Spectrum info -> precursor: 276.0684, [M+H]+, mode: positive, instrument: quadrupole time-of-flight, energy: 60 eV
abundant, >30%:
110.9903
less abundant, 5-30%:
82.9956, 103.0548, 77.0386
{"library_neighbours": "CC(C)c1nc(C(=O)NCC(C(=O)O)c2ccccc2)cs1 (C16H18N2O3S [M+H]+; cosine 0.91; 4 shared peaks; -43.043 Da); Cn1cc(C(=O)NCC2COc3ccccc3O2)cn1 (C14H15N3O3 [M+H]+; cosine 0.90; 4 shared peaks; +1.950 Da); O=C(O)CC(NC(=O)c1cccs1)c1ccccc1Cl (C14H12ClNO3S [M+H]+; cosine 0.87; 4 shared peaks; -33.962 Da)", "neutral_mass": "275.0616", "candidate_formulas": "C14H13NO3S (-1.8 ppm), C8H14N5O2PS (+2.0 ppm), C10H9N7OS (+8.0 ppm); 32 CHNOPSFCl formulas within 10 ppm", "formula": "C14H13NO3S", "fragments": "110.9903 C5H3OS+, 103.0548 C8H7+, 82.9956 C4H3S+, 77.0386 C6H5+", "diagnostic_ions": "77.0386 = phenyl", "rdbe": "9", "smiles": "O=C(NCC(C(=O)O)c1ccccc1)c1cccs1"}
